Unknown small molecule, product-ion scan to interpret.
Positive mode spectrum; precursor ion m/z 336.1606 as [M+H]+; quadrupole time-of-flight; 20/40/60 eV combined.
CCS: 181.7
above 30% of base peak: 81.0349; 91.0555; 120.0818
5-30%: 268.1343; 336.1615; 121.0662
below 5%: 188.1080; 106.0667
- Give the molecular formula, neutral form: C21H21NO3
- Give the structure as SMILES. COc1cccc(CC(=O)N(Cc2ccccc2)Cc2ccco2)c1
